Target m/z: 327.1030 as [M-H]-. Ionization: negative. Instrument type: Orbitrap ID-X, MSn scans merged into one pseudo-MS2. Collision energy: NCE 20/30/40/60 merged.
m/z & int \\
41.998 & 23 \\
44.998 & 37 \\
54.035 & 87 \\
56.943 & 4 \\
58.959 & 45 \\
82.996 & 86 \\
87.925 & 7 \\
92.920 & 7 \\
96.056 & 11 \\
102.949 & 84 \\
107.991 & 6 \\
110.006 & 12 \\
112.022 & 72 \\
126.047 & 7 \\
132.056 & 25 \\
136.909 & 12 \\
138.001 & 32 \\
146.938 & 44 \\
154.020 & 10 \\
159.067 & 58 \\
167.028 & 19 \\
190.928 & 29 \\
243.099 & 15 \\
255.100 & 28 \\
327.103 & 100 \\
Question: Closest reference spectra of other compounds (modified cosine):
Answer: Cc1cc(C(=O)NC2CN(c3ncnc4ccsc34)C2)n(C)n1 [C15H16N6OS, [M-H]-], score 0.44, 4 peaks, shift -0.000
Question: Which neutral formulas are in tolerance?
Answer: C15H16N6OS (-1.1 ppm), C10H19F2N4O4P (-2.8 ppm), C17H17ClN4O (+3.6 ppm), C10H20N2O10 (-4.6 ppm); 35 CHNOPSFCl formulas within 5 ppm
Question: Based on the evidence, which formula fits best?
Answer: C15H16N6OS
Question: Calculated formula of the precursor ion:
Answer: C15H15N6OS-
Question: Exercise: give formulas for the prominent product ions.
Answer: 159.067 C8H7N4-; 138.001 C6H4NOS-; 112.022 C5H6NS-; 82.996 C4H3S-; 41.998 CNO-
Question: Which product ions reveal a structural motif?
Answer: 41.998 = cyanate
Question: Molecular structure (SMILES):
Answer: c1(CNC(=O)NCc2cccs2)cc(-c2cnccn2)nn1C
